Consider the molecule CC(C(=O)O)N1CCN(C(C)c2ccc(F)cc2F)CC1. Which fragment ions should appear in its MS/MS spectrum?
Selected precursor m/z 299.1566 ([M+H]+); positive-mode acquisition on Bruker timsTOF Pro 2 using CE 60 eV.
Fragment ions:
strong (>30%): 101.0391 [C8H5+] 121.0451 [C8H6F+]
medium (5-30%): 141.0519 [C8H7F2+] 75.0238 113.1077 [C6H13N2+] 129.0451 95.0295 [C6H4F+]
weak (<5%): 84.0811 [C5H10N+] 115.0358 [C6H5F2+] 74.0160
